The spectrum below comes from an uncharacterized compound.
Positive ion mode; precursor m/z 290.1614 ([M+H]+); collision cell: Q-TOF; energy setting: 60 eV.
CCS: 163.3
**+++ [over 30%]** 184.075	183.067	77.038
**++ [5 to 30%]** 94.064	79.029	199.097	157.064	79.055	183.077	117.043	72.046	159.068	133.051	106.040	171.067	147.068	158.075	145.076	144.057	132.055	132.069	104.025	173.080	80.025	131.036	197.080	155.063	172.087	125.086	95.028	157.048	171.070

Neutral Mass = 289.1539
Precursor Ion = C14H20N5O2+
Fragments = 183.067 C10H7N4+; 94.064 C6H8N+; 77.038 C6H5+
Formula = C14H19N5O2
Rdbe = 8
Groups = amide; alcohol; aniline nitrogen; nitrile; piperidine
Smiles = CN(C)C(=O)CC1(O)CCCN(c2nccnc2C#N)C1
